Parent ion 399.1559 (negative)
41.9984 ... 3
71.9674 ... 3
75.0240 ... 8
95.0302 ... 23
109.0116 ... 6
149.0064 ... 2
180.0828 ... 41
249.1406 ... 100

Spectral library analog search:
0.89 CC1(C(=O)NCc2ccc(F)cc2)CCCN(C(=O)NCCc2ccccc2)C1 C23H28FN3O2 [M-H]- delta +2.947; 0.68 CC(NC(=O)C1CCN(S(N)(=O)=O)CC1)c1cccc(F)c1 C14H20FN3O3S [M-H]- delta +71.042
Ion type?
[M-H]-
Possible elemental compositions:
C16H25ClN6O4 (+1.5 ppm), C14H27ClF2N6OS (+2.0 ppm), C22H25FN2O2S (+2.7 ppm), C15H25F4N4O2P (-4.9 ppm); 62 CHNOPSFCl formulas within 5 ppm
MolecularFormula:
C22H25FN2O2S
Major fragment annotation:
249.1406 C14H18FN2O-; 180.0828 C10H11FNO-; 109.0116 C6H5S-; 95.0302 C6H4F-; 75.0240 C6H3-; 71.9674 C2OS-; 41.9984 CNO-
Canonical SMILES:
S(CC(=O)N1CCCC(C)(C(=O)NCc2cccc(F)c2)C1)c1ccccc1
Substance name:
N-[(3-FLUOROPHENYL)METHYL]-3-METHYL-1-[2-(PHENYLSULFANYL)ACETYL]PIPERIDINE-3-CARBOXAMIDE
Instrument:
Orbitrap ID-X, MSn scans merged into one pseudo-MS2
Collision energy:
merged NCE 20/30/40/60
